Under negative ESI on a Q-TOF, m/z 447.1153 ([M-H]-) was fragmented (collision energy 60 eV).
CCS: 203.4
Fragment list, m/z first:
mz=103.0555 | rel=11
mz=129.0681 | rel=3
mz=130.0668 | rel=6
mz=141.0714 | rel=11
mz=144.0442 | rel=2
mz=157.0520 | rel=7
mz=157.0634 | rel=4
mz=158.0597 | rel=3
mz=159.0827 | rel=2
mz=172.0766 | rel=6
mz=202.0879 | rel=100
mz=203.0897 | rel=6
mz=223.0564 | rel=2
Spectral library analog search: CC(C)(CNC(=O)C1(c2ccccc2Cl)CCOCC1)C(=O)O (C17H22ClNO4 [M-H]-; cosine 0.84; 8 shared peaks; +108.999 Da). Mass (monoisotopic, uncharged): 448.1224. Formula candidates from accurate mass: C14H27Cl2FN6O3S (-0.1 ppm), C22H25ClN2O4S (+0.5 ppm), C15H19ClF6N6O (+2.8 ppm); 309 CHNOPSFCl formulas within 10 ppm. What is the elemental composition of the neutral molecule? C22H25ClN2O4S. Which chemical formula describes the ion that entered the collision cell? C22H24ClN2O4S-. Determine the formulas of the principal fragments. 202.0879 C12H12NO2-; 172.0766 C11H10NO-; 141.0714 C11H9-; 130.0668 C9H8N-; 103.0555 C8H7-. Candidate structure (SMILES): c1cccc(C2(C(=O)N3CCc4c(cccc4S(=O)(=O)NC)C3)CCOCC2)c1Cl.
